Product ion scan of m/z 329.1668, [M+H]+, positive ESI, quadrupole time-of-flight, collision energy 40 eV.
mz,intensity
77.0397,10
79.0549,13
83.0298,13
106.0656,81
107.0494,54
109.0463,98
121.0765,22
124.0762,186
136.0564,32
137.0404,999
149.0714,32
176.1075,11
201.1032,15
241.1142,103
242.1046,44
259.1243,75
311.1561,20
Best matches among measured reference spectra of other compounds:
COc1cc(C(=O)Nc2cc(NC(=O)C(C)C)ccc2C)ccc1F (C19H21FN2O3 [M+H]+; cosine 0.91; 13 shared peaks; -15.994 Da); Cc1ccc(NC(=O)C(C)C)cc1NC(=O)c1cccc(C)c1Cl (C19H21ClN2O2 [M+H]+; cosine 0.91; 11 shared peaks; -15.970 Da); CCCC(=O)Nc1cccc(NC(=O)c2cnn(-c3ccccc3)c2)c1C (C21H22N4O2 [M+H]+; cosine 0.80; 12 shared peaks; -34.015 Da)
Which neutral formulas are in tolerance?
C13H29ClN2O3S (+2.4 ppm), C19H21FN2O2 (+2.5 ppm), C14H24N4O3S (+8.0 ppm); 45 CHNOPSFCl formulas within 10 ppm
Q: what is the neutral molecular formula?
C19H21FN2O2
Which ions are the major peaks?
259.1243 C15H16FN2O+, 241.1142 C15H14FN2+, 137.0404 C8H6FO+, 109.0463 C7H6F+, 106.0656 C7H8N+
Best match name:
N-(3-butanamido-2-methylphenyl)-2-fluoro-3-methylbenzamide
Assigned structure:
c1ccc(NC(=O)CCC)c(C)c1NC(=O)c1cccc(C)c1F
